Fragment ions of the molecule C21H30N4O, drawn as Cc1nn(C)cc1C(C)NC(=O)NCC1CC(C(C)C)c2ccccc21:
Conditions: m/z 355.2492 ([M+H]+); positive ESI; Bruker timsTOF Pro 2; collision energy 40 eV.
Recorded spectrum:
MZ=97.077|INT=12 "C5H9N2+"
MZ=117.070|INT=2 "C9H9+"
MZ=123.092|INT=100 "C7H11N2+"
MZ=166.098|INT=13 "C8H12N3O+"
Ion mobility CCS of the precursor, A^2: 187.2
